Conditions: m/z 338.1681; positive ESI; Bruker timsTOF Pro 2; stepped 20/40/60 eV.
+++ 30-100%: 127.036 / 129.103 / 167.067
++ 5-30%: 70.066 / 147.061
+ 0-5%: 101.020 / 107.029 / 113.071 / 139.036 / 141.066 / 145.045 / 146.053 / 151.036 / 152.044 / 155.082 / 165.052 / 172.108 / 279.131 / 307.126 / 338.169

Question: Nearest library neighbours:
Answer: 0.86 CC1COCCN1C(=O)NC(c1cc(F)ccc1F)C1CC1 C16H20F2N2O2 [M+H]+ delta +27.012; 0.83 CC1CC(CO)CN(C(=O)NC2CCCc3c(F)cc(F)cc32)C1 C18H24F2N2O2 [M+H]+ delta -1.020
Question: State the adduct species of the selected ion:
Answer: [M+H]+
Question: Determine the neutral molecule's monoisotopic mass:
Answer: 337.1602
Question: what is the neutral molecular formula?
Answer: C17H21F2N3O2
Question: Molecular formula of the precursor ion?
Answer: C17H22F2N3O2+
Question: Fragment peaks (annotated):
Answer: 167.067 C10H9F2+; 147.061 C10H8F+; 129.103 C6H13N2O+; 127.036 C7H5F2+; 70.066 C4H8N+
Question: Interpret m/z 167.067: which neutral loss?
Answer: C7H13N3O2
Question: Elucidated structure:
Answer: CNC(=O)C1CCCN1C(=O)NC(c1cc(F)ccc1F)C1CC1
